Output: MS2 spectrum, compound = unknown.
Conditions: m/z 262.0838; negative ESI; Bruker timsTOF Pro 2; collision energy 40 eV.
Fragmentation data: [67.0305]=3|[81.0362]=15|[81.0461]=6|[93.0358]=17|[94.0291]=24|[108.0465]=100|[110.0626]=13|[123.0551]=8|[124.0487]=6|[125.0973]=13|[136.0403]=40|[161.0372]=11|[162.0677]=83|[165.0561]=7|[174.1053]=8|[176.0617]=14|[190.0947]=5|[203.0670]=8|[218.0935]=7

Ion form [M-H]-; neutral M computed as 262.0838 + 1.0073 = 263.0911.
Only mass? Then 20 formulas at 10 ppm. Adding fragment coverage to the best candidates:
C12H13N3O4 +1.8 ppm, 96%
C9H14FN3O5 -2.6 ppm, 73%
C10H10FN7O -7.6 ppm, 84%
Peak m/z 174.1053 is consistent with C10H12N3-, a subformula of C12H13N3O4 but not of C10H10FN7O.
Assigned: C12H13N3O4; ppm error +1.8; rings + double bonds 8.
Sub-formulas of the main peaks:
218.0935 C11H12N3O2-, loss of carbon dioxide (CO2)
174.1053 C10H12N3-, loss of C2O4
136.0403 C7H6NO2-, loss of C5H6N2O2
110.0626 C6H8NO-, loss of C6H4N2O3
108.0465 C6H6NO-, loss of C6H6N2O3
94.0291 C5H4NO-, loss of C7H8N2O3
93.0358 C6H5O-, loss of C6H7N3O3
81.0461 C4H5N2-, loss of C8H7NO4
81.0362 C5H5O-, loss of C7H7N3O3
Verdict: Cc1oc(CNC(=O)c2ccnn2C)cc1C(=O)O (formula C12H13N3O4).
